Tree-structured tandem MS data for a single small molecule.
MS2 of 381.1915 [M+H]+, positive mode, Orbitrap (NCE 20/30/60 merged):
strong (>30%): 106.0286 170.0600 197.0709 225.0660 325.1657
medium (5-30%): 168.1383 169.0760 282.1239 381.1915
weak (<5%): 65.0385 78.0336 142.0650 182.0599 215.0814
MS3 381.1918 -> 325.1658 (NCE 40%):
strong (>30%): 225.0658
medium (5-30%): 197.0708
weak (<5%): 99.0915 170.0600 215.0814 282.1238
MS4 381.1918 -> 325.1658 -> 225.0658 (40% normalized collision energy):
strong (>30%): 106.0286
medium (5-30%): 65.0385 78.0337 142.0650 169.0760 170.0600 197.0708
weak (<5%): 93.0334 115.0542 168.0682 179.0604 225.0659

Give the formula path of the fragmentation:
C21H25N4O3+ -(C3H4O)-> C18H21N4O2+ -(C5H12N2)-> C13H9N2O2+
Suggest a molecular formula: C21H24N4O3
So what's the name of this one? N-[3-(4-propanoyl-1,4-diazepane-1-carbonyl)phenyl]pyridine-3-carboxamide
Suggested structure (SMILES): CCC(=O)N1CCCN(C(=O)c2cccc(NC(=O)c3cccnc3)c2)CC1
